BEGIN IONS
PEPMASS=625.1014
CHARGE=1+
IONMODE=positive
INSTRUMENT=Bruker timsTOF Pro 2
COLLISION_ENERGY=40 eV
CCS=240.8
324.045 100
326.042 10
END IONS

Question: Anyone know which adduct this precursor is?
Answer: [2M+Na]+
Question: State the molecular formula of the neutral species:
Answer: C11H15N3O3S2
Question: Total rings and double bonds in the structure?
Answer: 6
